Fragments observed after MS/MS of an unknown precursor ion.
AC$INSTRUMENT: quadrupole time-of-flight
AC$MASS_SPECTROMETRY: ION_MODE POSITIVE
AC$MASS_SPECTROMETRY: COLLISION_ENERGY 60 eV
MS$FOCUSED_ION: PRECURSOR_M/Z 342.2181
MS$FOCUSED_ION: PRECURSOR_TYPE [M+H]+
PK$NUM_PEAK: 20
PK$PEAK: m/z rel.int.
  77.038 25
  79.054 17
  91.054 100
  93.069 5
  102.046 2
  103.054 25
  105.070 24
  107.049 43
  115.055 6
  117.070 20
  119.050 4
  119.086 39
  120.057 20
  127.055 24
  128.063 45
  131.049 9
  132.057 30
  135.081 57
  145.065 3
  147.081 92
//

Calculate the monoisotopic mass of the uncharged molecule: 341.2103. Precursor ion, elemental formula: C20H28N3O2+. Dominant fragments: 147.081 C10H11O+; 135.081 C9H11O+; 128.063 C10H8+; 107.049 C7H7O+; 91.054 C7H7+. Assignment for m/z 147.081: C10H11O+. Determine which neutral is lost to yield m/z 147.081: C10H17N3O. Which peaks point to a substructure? 107.049 = hydroxybenzyl; 91.054 = benzyl/tropylium; 77.038 = phenyl. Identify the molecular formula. C20H27N3O2. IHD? 9. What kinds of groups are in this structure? tertiary amine; benzene ring; piperidine. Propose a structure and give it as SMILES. CC(C)c1nc(C2CCCN(CCc3ccc4c(c3)CCO4)C2)no1.
